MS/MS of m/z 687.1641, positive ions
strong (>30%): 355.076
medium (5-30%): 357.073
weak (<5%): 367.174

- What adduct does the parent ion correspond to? [2M+Na]+
- What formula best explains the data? C13H20N2O4S2
- Instrument: Bruker timsTOF Pro 2
- Which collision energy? 20 eV
- Collision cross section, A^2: 246.8
